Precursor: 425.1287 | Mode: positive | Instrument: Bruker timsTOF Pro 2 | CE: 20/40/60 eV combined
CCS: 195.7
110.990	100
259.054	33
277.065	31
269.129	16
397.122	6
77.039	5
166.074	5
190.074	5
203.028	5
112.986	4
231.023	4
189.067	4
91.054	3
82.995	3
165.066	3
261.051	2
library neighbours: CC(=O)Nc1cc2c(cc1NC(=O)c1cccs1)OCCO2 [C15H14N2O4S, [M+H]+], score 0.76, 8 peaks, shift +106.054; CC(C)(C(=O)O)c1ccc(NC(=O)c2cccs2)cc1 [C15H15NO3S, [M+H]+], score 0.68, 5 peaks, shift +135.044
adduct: [M+H]+
candidate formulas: C18H21FN4O5S (-0.6 ppm), C12H21ClN8O7 (-1.8 ppm), C21H20N4O4S (+2.1 ppm), C15H22F6N2O3S (-9.7 ppm); 242 CHNOPSFCl formulas within 10 ppm
formula: C21H20N4O4S
fragments: 397.122 C21H21N2O4S+, 269.129 C16H17N2O2+, 203.028 C10H7N2OS+, 190.074 C10H10N2O2+, 189.067 C10H9N2O2+, 166.074 C8H10N2O2+, 110.990 C5H3OS+, 77.039 C6H5+
neutral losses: N2 (nitrogen) to 397.122
groups: amide, benzene ring, thiophene, alkyne
smiles: C#CCCC1(CCC(=O)Nc2cc3c(cc2NC(=O)c2cccs2)OCCO3)N=N1
